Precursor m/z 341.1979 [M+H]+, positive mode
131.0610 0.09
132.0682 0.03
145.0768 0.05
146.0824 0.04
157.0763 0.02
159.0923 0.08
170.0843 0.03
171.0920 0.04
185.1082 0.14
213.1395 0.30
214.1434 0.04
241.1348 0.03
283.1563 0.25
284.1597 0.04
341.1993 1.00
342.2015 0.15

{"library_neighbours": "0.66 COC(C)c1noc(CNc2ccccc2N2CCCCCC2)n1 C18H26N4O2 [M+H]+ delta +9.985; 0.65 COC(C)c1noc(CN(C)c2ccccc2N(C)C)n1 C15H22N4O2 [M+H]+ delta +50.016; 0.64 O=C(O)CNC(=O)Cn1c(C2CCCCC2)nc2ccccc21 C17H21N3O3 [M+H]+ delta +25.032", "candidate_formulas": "C14H27F3N4S (-0.7 ppm), C19H24N4O2 (+2.1 ppm), C17H29N2O3P (-2.8 ppm), C14H25ClN8 (+4.6 ppm); 39 CHNOPSFCl formulas within 10 ppm", "formula": "C19H24N4O2", "groups": "methoxy; benzene ring; imidazole", "smiles": "COCCc1noc(Cn2c(C3CCCCC3)nc3ccccc32)n1", "instrument": "Bruker timsTOF Pro 2", "collision_energy": "stepped 20/40/60 eV", "ccs": "183.5"}
